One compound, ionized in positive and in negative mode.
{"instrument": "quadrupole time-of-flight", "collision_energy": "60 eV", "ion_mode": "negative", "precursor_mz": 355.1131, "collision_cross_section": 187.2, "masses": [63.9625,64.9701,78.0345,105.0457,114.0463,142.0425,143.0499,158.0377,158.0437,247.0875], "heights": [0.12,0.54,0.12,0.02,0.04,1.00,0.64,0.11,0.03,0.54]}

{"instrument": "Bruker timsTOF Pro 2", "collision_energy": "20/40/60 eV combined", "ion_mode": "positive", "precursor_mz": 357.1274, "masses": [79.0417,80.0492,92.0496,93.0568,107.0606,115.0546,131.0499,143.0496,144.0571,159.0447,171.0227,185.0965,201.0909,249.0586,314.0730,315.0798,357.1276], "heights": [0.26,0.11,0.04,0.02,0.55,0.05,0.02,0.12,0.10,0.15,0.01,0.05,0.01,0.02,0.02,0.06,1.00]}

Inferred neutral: 356.1204 from 355.1131 as [M-H]-; 356.1201 from 357.1274 as [M+H]+
{"formula": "C19H20N2O3S", "fragments": "from the [M-H]- precursor, 142.0425 C10H6O-, 114.0463 C9H6-, 78.0345 C5H4N-, 64.9701 HO2S-, 63.9625 O2S-", "smiles": "CCCOc1ccc(S(=O)(=O)NCc2cccnc2)c2ccccc12", "name": "4-propoxy-N-[(pyridin-3-yl)methyl]naphthalene-1-sulfonamide"}
